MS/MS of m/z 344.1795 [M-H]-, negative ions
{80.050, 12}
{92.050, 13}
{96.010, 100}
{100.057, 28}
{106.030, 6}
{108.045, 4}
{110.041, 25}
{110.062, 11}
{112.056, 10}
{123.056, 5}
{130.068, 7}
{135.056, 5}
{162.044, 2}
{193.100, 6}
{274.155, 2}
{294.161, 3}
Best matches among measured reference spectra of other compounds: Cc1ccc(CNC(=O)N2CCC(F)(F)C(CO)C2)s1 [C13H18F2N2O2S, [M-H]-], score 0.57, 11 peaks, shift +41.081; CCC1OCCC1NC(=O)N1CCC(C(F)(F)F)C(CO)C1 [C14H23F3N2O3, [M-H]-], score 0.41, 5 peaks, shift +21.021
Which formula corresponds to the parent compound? C16H25F2N3O3
Major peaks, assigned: 110.041 C6H5FN-; 100.057 C5H7FN-; 92.050 C6H6N-
Double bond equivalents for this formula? 5
Putative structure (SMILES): c1(CNC(=O)N2CCC(F)(F)C(CO)C2)cc(C(CC)CC)no1
Substance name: 4,4-difluoro-3-(hydroxymethyl)-N-{[3-(pentan-3-yl)-1,2-oxazol-5-yl]methyl}piperidine-1-carboxamide
Instrument: Bruker timsTOF Pro 2
CE: 40 eV
Collision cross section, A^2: 182.9
